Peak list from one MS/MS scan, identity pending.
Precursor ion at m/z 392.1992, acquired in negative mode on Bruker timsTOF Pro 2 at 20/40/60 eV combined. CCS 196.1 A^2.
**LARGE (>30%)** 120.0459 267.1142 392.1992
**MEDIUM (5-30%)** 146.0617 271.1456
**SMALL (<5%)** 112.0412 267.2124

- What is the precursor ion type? [M-H]-
- Formula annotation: C23H27N3O3
- Identify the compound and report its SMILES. O=C(CC(NC(=O)c1ccccc1)c1ccccc1)NCCC(=O)N1CCCC1
